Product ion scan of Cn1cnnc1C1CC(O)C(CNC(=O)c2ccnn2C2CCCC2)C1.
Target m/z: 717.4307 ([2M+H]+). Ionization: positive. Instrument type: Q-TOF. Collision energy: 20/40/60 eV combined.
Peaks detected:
BEGIN PEAKS
359.2197|1.000
291.1570|0.294
273.1464|0.225
162.1035|0.071
179.1301|0.048
END PEAKS
Collision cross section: 260.6
